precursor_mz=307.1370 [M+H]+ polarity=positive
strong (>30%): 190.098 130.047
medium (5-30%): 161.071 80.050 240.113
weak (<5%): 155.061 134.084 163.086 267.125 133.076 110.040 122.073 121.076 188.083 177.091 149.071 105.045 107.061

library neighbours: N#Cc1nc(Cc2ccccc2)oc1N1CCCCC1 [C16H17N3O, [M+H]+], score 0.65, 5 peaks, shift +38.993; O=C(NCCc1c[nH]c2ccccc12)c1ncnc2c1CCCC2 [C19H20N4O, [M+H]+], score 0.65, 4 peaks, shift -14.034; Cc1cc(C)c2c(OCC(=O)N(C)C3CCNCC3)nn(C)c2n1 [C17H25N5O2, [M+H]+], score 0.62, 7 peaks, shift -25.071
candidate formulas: C15H16F2N4O (+1.7 ppm), C15H24F2S2 (+3.2 ppm), C16H25Cl2F (-6.6 ppm), C8H21F2N4O4P (+9.4 ppm); 34 CHNOPSFCl formulas within 10 ppm
formula: C15H16F2N4O
precursor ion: C15H17F2N4O+
fragments: 190.098 C10H12N3O+, 161.071 C9H9N2O+, 130.047 C6H6F2N+
groups: lactam; pyridine
smiles: O=C1CCCN1c1ccc(NCc2cccn2C(F)F)nc1
instrument: Bruker timsTOF Pro 2
collision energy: 40 eV
ccs: 168.0
